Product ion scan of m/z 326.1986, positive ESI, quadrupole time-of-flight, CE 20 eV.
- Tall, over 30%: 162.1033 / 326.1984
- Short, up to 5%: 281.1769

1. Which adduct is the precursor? [M+H]+
2. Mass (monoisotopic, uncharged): 325.1903
3. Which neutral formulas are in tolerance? C15H24FN5O2 (-0.2 ppm), C15H32FNOS2 (+1.2 ppm), C18H23N5O (+3.3 ppm), C15H29F2NO2S (+8.0 ppm); 19 CHNOPSFCl formulas within 10 ppm
4. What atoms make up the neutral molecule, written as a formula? C18H23N5O
5. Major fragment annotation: 281.1769 C17H21N4+, 162.1033 C9H12N3+
6. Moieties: amide, tertiary amine, benzene ring, pyrrolidine
7. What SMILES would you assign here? CN(CC1CCCN1c1cccnn1)C(C(N)=O)c1ccccc1
8. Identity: 2-[methyl({[1-(pyridazin-3-yl)pyrrolidin-2-yl]methyl})amino]-2-phenylacetamide
